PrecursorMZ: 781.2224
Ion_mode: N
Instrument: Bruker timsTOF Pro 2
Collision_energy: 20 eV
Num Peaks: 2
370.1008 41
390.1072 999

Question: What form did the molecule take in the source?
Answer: [2M-H]-
Question: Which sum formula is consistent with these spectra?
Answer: C19H16F3N3O3
Question: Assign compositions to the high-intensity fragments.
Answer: 390.1072 C19H15F3N3O3-; 370.1008 C19H14F2N3O3-
Question: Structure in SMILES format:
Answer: O=C(Nc1ccc2[nH]c(C3CCCO3)nc2c1)c1cc(O)ccc1C(F)(F)F
